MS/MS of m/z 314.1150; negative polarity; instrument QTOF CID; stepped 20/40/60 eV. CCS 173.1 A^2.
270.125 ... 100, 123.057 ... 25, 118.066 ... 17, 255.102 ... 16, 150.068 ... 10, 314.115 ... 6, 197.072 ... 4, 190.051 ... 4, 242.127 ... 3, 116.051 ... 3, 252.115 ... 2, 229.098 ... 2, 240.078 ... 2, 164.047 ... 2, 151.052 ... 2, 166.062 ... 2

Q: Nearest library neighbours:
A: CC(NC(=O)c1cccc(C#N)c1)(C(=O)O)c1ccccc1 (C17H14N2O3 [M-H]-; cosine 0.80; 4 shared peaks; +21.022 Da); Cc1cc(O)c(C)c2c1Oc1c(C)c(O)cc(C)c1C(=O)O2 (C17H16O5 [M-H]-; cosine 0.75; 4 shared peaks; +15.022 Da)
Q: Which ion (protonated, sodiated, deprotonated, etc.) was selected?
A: [M-H]-
Q: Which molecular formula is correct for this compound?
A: C16H17N3O4
Q: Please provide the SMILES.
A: Cc1n[nH]c(=O)c(C(=O)NC(Cc2ccccc2)C(=O)O)c1C
Q: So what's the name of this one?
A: 2-[(5,6-dimethyl-3-oxo-2,3-dihydropyridazin-4-yl)formamido]-3-phenylpropanoic acid
